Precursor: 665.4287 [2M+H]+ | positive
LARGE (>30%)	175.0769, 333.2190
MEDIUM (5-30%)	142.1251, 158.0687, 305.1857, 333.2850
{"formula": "C19H28N2O3", "groups": "amide; alcohol; tertiary amine; benzene ring; pyrrolidine", "smiles": "CC1C(N(C)CCO)CCN1C(=O)c1cccc(C2CCOC2)c1", "instrument": "Bruker timsTOF Pro 2", "collision_energy": "60 eV", "ccs": "263.6"}
